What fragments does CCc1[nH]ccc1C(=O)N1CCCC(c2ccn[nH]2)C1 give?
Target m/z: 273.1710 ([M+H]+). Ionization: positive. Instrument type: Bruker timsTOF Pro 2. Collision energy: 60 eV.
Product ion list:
{70.0658, 13} C4H8N+; {79.0423, 66} C5H5N+; {81.0454, 30} C4H5N2+; {93.0581, 16} C6H7N+; {94.0657, 72} C6H8N+; {107.0371, 61}
{122.0605, 100} C7H8NO+; {123.0924, 16} C7H11N2+
Collision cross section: 161.5
